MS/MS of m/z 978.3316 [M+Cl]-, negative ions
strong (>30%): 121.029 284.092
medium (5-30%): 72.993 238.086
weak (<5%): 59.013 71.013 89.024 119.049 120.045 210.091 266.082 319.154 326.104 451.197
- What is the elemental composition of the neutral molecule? C50H57NO17
- What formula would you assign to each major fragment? 284.092 C16H14NO4-, 266.082 C16H12NO3-, 238.086 C15H12NO2-, 121.029 C7H5O2-, 89.024 C3H5O3-
- How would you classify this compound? Prenol lipids
- What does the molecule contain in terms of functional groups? ester; amide; ketone; alcohol; glycoside; benzene ring
- Write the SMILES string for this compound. CC(=O)OC12COC1CC(OC1OCC(O)C(O)C1O)C1(C)C(=O)C(O)C3=C(C)C(OC(=O)C(O)C(NC(=O)c4ccccc4)c4ccccc4)CC(O)(C(OC(=O)c4ccccc4)C21)C3(C)C
- Chemical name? 10-Deacetyl-7-xylosyl Paclitaxel
- Instrument: Orbitrap ID-X
- Collision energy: NCE 20/30/60 merged
